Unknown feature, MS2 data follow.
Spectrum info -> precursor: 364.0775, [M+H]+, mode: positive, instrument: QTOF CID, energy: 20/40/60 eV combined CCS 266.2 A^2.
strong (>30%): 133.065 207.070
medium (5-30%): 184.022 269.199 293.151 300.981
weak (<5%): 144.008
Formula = C18H18ClNO3S
Smiles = Cc1cc(C)cc(C(=O)N(C)C2CS(=O)(=O)c3ccc(Cl)cc32)c1
Name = N-(5-chloro-1,1-dioxo-2,3-dihydro-1lambda6-benzothiophen-3-yl)-N,3,5-trimethylbenzamide
